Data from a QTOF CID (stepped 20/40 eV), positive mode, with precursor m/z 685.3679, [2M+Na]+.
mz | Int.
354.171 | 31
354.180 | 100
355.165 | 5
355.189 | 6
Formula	C18H25N3O3
